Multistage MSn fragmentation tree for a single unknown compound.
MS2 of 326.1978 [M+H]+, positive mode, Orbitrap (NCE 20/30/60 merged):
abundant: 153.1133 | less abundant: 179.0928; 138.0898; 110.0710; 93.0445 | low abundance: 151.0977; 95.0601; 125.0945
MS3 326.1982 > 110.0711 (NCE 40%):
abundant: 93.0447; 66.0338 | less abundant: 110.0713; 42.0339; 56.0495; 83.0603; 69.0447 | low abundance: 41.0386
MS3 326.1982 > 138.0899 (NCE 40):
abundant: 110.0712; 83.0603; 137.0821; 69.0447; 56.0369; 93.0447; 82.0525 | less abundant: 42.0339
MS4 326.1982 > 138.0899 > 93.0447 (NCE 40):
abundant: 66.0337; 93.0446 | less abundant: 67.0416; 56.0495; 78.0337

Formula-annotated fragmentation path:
C18H24N5O+ -(C13H16N2O)-> C5H8N3+
C18H24N5O+ -(C12H14NO)-> C6H10N4+ -(CH5N2)-> C5H5N2+
1. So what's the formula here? C18H23N5O
2. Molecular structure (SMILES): Cc1cc(NC(=O)NC2Cc3ccccc3C2C)c(N(C)C)nn1
3. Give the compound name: rac-1-[3-(dimethylamino)-6-methylpyridazin-4-yl]-3-[(1R,2S)-1-methyl-2,3-dihydro-1H-inden-2-yl]urea
